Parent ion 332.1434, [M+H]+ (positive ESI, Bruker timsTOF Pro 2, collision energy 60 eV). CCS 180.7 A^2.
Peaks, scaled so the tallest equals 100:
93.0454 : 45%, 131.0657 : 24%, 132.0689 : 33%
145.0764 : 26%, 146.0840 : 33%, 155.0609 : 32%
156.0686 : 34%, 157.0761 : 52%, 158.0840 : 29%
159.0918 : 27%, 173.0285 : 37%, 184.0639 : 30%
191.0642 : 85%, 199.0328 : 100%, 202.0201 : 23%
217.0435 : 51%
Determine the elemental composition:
C17H21N3O2S
Elucidated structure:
Cc1cc(-c2ncccc2NC(=O)NC2(CO)CCCC2)cs1
